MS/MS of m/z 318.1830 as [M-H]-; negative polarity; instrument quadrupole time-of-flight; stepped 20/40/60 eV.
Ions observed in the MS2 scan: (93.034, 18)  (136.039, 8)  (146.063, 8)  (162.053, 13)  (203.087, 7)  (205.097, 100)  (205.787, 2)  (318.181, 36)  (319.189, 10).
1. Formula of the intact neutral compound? C17H25N3O3
2. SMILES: CC(C)C(C)NC(=O)N1CCN(C(=O)c2cccc(O)c2)CC1
